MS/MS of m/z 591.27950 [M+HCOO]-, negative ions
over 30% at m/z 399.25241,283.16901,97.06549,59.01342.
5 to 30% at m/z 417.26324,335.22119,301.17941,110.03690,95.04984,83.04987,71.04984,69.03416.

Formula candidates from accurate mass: C19H35F5N10O3 (-0.1 ppm), C30H42O9 (-2.9 ppm), C22H44ClFN4O8 (-3.4 ppm), C23H48ClN2O8P (-4.4 ppm); 143 CHNOPSFCl formulas within 5 ppm. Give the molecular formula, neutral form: C30H42O9. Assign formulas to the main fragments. 399.25241 C25H35O4-, 283.16901 C19H23O2-, 110.03690 C6H6O2-, 97.06549 C6H9O-, 95.04984 C6H7O-, 83.04987 C5H7O-, 71.04984 C4H7O-, 59.01342 C2H3O2-. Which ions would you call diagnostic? 59.01342 = acetate or sugar cross-ring ion. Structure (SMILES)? C1(O)OC(=O)C=C1C1CC2OC23C1(C)CCC1C2(C)C(OC(C)=O)CC(OC(C)=O)C(C)(C)C2CC(O)C13C. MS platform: Orbitrap ID-X. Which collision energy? 60% (normalized).
